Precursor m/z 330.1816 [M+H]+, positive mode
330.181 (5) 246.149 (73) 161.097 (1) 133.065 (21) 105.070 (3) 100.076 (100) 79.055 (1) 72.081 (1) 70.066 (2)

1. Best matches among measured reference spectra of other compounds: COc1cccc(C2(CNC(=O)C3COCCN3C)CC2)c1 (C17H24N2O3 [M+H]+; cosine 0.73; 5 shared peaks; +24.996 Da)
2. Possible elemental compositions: C9H25FN7O3P (+0.8 ppm), C18H23N3O3 (+1.2 ppm), C16H28NO4P (-3.9 ppm), C10H24FN5O6 (+9.9 ppm); 36 CHNOPSFCl formulas within 10 ppm
3. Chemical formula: C18H23N3O3
4. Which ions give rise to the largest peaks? 246.149 C15H20NO2+; 133.065 C9H9O+; 100.076 C5H10NO+
5. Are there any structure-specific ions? 100.076 = methylene-morpholinium
6. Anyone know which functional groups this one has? tertiary amine; benzene ring; morpholine
7. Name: 4-[3-(2,3-dihydro-1-benzofuran-5-yl)propyl]-3-(3-methyl-1,2,4-oxadiazol-5-yl)morpholine
8. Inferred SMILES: Cc1noc(C2COCCN2CCCc2ccc3c(c2)CCO3)n1
9. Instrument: Bruker timsTOF Pro 2
10. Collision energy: stepped 20/40/60 eV
11. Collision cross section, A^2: 174.1
